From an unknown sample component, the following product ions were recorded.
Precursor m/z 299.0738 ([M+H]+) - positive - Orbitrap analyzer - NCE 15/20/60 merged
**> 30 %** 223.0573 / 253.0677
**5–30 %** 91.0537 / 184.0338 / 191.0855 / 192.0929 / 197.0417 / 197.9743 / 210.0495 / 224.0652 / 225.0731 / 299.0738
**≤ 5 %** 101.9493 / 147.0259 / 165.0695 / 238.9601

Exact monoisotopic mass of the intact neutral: 298.0664. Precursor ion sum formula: C17H15O3S+. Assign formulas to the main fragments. 253.0677 C16H13OS+, 225.0731 C15H13S+, 223.0573 C15H11S+, 210.0495 C14H10S+, 197.0417 C13H9S+. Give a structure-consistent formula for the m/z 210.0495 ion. C14H10S+. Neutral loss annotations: CH2O2 (formic acid (or H2O + CO)) to 253.0677. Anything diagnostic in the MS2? 91.0537 = benzyl/tropylium. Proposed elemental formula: C17H14O3S. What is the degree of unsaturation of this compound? 11. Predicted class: Organoheterocyclic compounds > Benzothiepins > Dibenzothiepins. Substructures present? carboxylic acid; ketone; benzene ring. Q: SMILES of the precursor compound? CC(C(=O)O)c1ccc2c(c1)CC(=O)c1ccccc1S2. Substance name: zaltoprofen.
